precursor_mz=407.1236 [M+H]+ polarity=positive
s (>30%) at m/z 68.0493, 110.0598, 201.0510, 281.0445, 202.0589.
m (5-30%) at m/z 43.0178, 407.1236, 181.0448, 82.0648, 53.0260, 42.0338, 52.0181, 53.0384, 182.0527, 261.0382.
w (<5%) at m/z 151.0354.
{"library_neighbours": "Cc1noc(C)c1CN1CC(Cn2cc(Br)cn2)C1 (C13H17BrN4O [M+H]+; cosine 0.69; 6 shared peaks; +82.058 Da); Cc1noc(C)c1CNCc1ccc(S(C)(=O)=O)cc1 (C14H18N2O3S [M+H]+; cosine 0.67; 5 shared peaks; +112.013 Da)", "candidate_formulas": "C20H20F2N2O3S (+0.1 ppm), C18H22F3O5P (+1.5 ppm), C14H16FN10O2P (-4.0 ppm); 100 CHNOPSFCl formulas within 5 ppm", "formula": "C20H20F2N2O3S", "smiles": "Cc1noc(C)c1CNC(c1cccc(S(C)(=O)=O)c1)c1cc(F)ccc1F", "instrument": "Orbitrap ID-X, MSn scans merged into one pseudo-MS2", "collision_energy": "merged NCE 15/20/30/40/60"}
